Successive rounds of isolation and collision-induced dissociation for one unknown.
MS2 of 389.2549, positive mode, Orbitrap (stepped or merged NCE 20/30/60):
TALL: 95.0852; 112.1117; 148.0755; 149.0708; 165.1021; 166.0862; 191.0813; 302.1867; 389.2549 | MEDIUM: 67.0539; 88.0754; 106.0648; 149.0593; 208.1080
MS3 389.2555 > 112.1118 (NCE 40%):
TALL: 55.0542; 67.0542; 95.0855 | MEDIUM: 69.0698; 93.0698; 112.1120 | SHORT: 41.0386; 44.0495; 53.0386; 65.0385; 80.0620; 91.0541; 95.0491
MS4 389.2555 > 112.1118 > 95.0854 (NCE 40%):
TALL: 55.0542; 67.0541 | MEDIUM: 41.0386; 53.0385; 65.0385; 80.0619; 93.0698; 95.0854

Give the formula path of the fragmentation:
C21H33N4O3+ -(C14H19N3O3)-> C7H14N+ -(H3N)-> C7H11+
{"adduct": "[M+H]+", "formula": "C21H32N4O3", "smiles": "CC(=O)Nc1cccc(CNC(=O)NCC2(N3CCOCC3)CCCCC2)c1"}
